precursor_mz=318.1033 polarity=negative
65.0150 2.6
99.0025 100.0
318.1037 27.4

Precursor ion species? [M-H]-
Assigned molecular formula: C14H17N5O2S
What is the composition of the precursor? C14H16N5O2S-
In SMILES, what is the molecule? c1csc(NC(=O)NCc2cccnc2N2CCOCC2)n1
Instrument: Bruker timsTOF Pro 2
Energy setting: 20/40/60 eV combined
Collision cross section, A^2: 177.0
